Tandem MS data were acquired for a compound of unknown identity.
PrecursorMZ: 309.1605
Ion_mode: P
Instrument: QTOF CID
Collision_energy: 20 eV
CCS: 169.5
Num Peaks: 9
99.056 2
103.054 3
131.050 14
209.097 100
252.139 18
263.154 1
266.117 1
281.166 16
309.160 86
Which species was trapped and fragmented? [M+H]+
Monoisotopic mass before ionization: 308.1525
Ion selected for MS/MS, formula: C19H21N2O2+
Propose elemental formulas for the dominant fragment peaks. 281.166 C18H21N2O+, 252.139 C17H18NO+, 209.097 C15H13O+, 131.050 C9H7O+, 103.054 C8H7+
What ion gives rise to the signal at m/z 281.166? C18H21N2O+
Observed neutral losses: CO (carbon monoxide) to 281.166
Anyone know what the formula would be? C19H20N2O2
How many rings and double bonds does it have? 11
Does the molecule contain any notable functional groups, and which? amide, lactam, benzene ring, piperazine
Candidate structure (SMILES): O=C1CN(C(=O)c2ccccc2CCc2ccccc2)CCN1
Assigned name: 4-[2-(2-phenylethyl)benzoyl]piperazin-2-one
